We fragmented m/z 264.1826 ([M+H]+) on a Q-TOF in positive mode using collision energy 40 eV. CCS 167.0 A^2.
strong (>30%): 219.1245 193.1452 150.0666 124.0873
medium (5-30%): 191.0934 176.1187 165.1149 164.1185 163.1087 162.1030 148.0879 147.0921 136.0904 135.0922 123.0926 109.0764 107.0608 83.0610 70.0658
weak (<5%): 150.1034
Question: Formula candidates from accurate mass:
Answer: C10H22FN5O2 (-1.6 ppm), C13H21N5O (+2.7 ppm), C12H25NO5 (+7.8 ppm); 6 CHNOPSFCl formulas within 10 ppm
Question: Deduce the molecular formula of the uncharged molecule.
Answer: C13H21N5O
Question: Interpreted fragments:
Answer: 219.1245 C11H15N4O+; 193.1452 C10H17N4+; 176.1187 C10H14N3+; 148.0879 C8H10N3+; 124.0873 C6H10N3+
Question: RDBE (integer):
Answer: 6
Question: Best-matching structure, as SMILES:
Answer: CCNC(=O)N1CCC(Nc2cc(C)nc(C)n2)C1
